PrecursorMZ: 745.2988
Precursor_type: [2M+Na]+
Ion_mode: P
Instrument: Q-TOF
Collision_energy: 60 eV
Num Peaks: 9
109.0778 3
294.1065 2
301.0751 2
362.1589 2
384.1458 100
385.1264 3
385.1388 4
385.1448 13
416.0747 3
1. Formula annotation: C20H19N5O2
2. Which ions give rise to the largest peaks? 109.0778 C6H9N2+
3. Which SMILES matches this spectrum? Cc1noc2nc(-c3ccccc3)cc(C(=O)NCCCn3cccn3)c12
